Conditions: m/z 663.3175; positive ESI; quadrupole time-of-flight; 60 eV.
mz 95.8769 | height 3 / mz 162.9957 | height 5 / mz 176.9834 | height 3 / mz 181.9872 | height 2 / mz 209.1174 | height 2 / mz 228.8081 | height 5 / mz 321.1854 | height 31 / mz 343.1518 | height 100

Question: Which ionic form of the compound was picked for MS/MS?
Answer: [2M+Na]+
Question: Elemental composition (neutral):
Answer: C19H20N4O
Question: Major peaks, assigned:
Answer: 343.1518 C19H20N4NaO+
Question: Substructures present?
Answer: amide; benzene ring; pyridine; pyrrolidine; pyrazole
Question: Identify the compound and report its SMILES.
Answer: C1CN(C(=O)c2cnc3c(c2)c(C)nn3C)CC1c1ccccc1
